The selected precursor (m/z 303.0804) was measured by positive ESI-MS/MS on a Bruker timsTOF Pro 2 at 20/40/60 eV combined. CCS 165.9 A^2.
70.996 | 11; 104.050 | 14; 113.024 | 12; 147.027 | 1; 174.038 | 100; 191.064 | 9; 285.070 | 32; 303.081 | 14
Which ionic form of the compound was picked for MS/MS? [M+H]+. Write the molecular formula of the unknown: C15H14N2O3S. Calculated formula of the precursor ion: C15H15N2O3S+. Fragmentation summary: 285.070 C15H13N2O2S+, 174.038 C10H8NS+, 113.024 C5H5O3+. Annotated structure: O=C(O)C1CC1C(=O)NCc1csc(-c2ccccc2)n1.
